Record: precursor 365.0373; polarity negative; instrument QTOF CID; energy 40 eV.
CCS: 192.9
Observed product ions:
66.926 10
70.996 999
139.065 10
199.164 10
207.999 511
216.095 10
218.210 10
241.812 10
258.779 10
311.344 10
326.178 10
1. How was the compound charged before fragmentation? [M-H]-
2. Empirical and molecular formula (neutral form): C16H15ClN2O4S
3. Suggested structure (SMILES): c1c(Cl)cccc1-c1nc(C)c(C(=O)N2CCOC(C(=O)O)C2)s1
4. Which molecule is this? 4-[2-(3-chlorophenyl)-4-methyl-1,3-thiazole-5-carbonyl]morpholine-2-carboxylic acid
